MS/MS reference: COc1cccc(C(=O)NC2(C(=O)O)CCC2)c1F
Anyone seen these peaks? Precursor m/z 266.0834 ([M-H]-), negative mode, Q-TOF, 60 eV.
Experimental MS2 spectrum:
178.031=21
159.033=25
158.028=3
144.047=7
133.017=12
131.038=53
110.017=27
105.034=100
104.026=7
103.041=4
96.044=7
92.025=16
91.019=29
89.004=6
75.023=76
CCS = 165.4
